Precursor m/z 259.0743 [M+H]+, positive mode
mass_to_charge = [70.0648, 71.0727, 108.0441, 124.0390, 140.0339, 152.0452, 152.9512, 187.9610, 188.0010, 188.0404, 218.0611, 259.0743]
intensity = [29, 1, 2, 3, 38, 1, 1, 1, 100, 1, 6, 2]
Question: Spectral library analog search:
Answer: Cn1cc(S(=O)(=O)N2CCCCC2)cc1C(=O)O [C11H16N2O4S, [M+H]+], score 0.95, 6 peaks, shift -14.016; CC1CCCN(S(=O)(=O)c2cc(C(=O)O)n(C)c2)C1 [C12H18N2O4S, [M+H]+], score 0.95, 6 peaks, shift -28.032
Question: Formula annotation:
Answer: C10H14N2O4S
Question: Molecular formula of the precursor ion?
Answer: C10H15N2O4S+
Question: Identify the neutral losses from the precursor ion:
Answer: C4H9N (pyrrolidine) to 188.0010
Question: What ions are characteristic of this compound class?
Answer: 70.0648 = pyrrolinium (proline/pyrrolidine immonium)
Question: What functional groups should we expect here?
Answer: carboxylic acid, sulfonamide, pyrrolidine
Question: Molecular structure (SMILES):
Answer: O=S(=O)(c1cc(C(=O)O)n(C)c1)N1CCCC1
Question: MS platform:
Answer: Orbitrap ID-X
Question: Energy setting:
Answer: 30% (normalized)
